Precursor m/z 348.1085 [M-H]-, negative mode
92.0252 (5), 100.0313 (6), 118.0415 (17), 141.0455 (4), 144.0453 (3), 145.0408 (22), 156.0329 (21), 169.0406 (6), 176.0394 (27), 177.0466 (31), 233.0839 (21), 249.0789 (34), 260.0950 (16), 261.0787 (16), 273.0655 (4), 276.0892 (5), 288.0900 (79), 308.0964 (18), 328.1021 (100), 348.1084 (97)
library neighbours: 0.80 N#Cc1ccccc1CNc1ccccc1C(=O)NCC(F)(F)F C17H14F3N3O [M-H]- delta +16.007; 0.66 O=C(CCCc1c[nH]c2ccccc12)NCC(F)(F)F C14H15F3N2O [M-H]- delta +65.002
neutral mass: 349.1150
candidate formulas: C13H24ClN5S2 (-1.1 ppm), C8H16ClF4N9 (+1.3 ppm), C9H21ClFN5O6 (-1.9 ppm), C16H14F3N5O (+2.1 ppm), C8H21F2N7O2S2 (-2.4 ppm); 77 CHNOPSFCl formulas within 10 ppm
formula: C16H14F3N5O
smiles: c1ccc(NCc2cn3cccnc3n2)c(C(=O)NCC(F)(F)F)c1
instrument: Bruker timsTOF Pro 2
collision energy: 20/40/60 eV combined
ccs: 176.9
